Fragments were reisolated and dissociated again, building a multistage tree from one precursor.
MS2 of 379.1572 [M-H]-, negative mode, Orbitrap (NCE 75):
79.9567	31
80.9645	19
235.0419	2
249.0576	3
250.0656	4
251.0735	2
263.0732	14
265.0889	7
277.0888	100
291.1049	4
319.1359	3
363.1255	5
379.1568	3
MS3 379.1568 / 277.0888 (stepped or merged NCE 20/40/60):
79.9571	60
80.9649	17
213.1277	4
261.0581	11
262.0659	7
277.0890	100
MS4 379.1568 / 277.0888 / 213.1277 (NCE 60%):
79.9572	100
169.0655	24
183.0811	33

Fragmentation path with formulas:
C20H27O5S-, minus C5H10O2 gives C15H17O3S-
Which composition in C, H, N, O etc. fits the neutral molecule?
C20H28O5S
Class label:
Prenol lipids / Diterpenoids
Report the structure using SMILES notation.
CC(C)c1cc2c(cc1S(=O)(=O)O)C1(C)CCCC(C)(C(=O)O)C1CC2
Name:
Ecabet
